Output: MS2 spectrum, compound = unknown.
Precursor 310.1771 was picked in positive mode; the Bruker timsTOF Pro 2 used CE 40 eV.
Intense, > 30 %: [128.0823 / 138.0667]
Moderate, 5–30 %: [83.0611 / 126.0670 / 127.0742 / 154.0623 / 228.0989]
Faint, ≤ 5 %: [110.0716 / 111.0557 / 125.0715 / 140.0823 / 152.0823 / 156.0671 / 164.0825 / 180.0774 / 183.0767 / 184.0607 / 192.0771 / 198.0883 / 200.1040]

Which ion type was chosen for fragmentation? [M+H]+. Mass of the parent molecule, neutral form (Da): 309.1689. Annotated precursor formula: C15H24N3O4+. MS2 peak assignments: 154.0623 C6H8N3O2+; 138.0667 C6H8N3O+; 128.0823 C5H10N3O+; 126.0670 C5H8N3O+; 83.0611 C4H7N2+. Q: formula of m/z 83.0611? C4H7N2+. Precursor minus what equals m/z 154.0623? C9H16O2. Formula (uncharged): C15H23N3O4. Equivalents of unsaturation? 6. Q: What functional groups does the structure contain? amide, alcohol, pyrazole. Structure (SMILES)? Cc1c(NC(=O)C2(O)COC2)c(=O)n(C2CCCCC2)n1C.
